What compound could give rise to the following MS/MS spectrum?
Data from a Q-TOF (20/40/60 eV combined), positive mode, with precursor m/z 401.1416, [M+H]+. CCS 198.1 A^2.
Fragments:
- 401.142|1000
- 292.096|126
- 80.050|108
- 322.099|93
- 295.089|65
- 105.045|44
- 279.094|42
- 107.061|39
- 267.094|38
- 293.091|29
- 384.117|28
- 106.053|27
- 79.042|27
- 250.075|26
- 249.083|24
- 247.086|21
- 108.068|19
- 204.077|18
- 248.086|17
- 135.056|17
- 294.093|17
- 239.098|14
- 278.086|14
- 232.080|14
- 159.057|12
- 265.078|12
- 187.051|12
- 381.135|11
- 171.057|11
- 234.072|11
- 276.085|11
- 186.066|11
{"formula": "C23H17FN4O2", "smiles": "c1(O)ccccc1-c1n[nH]c2c1C(c1ccccc1F)N(Cc1ccncc1)C2=O"}
